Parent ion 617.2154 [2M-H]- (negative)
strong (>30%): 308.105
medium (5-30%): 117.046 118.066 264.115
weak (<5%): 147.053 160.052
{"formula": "C17H15N3O3", "groups": "carboxylic acid, amide, benzene ring, pyridine, imidazole", "smiles": "O=C(NC(Cc1ccccc1)C(=O)O)c1ccc2nccn2c1", "instrument": "Bruker timsTOF Pro 2", "collision_energy": "20/40/60 eV combined", "ccs": "235.8"}
